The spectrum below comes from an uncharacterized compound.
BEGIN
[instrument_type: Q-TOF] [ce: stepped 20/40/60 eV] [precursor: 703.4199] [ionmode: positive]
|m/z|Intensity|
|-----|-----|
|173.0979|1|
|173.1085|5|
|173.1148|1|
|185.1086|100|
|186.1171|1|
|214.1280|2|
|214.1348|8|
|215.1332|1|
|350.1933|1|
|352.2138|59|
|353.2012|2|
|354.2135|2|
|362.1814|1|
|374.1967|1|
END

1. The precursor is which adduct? [2M+H]+
2. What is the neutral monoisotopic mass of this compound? 351.2059
3. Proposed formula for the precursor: C40H51N10O2+
4. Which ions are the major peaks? 352.2138 C20H26N5O+, 214.1348 C13H16N3+, 185.1086 C12H13N2+, 173.1085 C11H13N2+
5. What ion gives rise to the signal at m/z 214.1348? C13H16N3+
6. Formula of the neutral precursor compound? C20H25N5O
7. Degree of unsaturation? 11
8. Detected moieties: secondary amine; benzene ring; pyrazole
9. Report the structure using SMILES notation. Cc1c(CNCC2CCOC2c2cn[nH]c2)c(C)nn1-c1ccccc1
